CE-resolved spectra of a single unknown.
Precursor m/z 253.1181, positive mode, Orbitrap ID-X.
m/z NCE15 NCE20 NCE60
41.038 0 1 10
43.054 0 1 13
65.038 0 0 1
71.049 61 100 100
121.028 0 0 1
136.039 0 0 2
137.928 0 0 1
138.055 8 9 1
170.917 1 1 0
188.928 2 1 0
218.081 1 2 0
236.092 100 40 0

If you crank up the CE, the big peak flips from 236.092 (C12H14NO4+) to 71.049 (C4H7O+).
- Which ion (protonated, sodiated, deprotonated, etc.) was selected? [M+NH4]+
- Assign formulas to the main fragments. 236.092 C12H14NO4+, 71.049 C4H7O+, 43.054 C3H7+, 41.038 C3H5+
- Which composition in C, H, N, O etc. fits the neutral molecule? C12H13NO4
- Inferred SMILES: O=C(O)c1cccc(NC(=O)C2CCCO2)c1
